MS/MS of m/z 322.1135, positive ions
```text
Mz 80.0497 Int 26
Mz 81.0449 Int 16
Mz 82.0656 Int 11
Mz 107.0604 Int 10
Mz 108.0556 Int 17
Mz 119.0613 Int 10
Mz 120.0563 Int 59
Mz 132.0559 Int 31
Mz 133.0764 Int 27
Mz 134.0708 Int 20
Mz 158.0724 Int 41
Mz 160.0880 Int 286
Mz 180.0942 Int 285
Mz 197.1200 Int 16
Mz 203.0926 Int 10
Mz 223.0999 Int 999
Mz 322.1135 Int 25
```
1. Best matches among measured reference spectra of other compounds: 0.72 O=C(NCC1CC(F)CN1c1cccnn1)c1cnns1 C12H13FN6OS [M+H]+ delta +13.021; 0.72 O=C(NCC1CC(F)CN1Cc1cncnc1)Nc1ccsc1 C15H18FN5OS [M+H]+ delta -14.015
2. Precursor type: [M+H]+
3. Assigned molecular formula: C14H16FN5OS
4. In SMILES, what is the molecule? O=C(NCC1CC(F)CN1c1cccnn1)Nc1ccsc1
5. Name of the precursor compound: 3-{[(2S,4S)-4-fluoro-1-(pyridazin-3-yl)pyrrolidin-2-yl]methyl}-1-(thiophen-3-yl)urea
6. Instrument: Bruker timsTOF Pro 2
7. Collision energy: 20/40/60 eV combined
8. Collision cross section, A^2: 172.4
